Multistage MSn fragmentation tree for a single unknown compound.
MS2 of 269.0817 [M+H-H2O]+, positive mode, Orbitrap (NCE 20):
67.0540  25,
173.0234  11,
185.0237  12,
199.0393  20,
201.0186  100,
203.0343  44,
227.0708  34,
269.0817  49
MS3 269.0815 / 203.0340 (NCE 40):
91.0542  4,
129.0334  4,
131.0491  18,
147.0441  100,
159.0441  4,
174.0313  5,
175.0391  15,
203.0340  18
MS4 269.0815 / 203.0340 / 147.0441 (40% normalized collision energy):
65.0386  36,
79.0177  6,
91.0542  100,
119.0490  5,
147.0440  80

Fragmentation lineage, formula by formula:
C16H13O4+, minus C5H6 gives C11H7O4+, minus C2O2 gives C9H7O2+
1. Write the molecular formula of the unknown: C16H14O5
2. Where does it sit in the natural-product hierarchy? Shikimates and Phenylpropanoids; Coumarins; Furocoumarins
3. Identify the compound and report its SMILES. CC1(C)OC1COc1c2occc2cc2ccc(=O)oc12
4. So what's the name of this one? Heraclenin
5. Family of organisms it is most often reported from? Apiaceae
